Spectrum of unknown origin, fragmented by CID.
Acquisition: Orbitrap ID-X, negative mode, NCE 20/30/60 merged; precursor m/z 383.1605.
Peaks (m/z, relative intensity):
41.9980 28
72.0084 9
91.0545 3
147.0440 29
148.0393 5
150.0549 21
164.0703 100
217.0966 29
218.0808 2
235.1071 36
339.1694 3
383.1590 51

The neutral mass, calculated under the [M-H]- assumption, is 383.1605 + 1.0073 = 384.1678 Da.
The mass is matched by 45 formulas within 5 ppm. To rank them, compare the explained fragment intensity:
C19H26F2N2O2S -1.4 ppm, 100%
C21H24N2O5 -1.9 ppm, 100%
C14H24N8O3S -3.7 ppm, 100%
C16H25ClN6O3 +0.3 ppm, 99%
C15H25N6O4P +0.7 ppm, 99%
Fragment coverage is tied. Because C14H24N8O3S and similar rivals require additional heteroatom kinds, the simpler C21H24N2O5 is chosen (-1.9 ppm; RDBE 11).
Peak-by-peak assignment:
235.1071 C12H15N2O3-, loss of C9H8O2
217.0966 C12H13N2O2-, loss of C9H10O3
164.0703 C9H10NO2-, loss of C12H13NO3
150.0549 C8H8NO2-, loss of C13H15NO3
147.0440 C9H7O2-, loss of C12H16N2O3
72.0084 C2H2NO2-, loss of C19H21NO3
41.9980 CNO-, loss of C20H23NO4; cyanate
We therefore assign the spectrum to COc1ccc(C(=O)NCCCC(=O)NC(Cc2ccccc2)C(=O)O)cc1, a compound of formula C21H24N2O5.
